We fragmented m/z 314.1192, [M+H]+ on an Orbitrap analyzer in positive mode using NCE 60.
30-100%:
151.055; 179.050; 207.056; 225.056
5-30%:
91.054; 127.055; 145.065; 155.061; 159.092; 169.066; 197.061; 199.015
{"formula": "C21H15NO2", "precursor_ion": "C21H16NO2+", "fragments": "179.050 C13H7O+, 151.055 C12H7+, 91.054 C7H7+", "smiles": "Cc1cccc(NC(=O)c2cccc3c2C(=O)c2ccccc2-3)c1"}
